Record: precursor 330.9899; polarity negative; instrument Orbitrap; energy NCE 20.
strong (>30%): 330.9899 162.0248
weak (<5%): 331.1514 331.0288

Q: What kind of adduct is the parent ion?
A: [M-H]-
Q: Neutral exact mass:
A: 331.9983
Q: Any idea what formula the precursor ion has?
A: C15H12BrN2S-
Q: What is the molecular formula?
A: C15H13BrN2S
Q: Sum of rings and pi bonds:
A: 10
Q: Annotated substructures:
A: thioether, benzene ring, imidazole, aryl bromide
Q: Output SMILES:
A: Cc1ccc2nc(SCc3ccc(Br)cc3)[nH]c2c1
